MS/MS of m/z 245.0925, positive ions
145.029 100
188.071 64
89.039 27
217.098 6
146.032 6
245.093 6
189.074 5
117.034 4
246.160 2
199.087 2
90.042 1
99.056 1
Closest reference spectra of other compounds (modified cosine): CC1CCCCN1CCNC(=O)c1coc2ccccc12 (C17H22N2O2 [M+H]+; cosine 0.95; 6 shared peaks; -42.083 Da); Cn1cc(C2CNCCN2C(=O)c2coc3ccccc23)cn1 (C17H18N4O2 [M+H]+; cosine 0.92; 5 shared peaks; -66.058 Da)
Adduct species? [M+H]+
Candidate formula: C13H12N2O3
2D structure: O=C1CN(C(=O)c2coc3ccccc23)CCN1
Instrument: Bruker timsTOF Pro 2
Which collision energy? stepped 20/40/60 eV
Collision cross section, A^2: 154.1
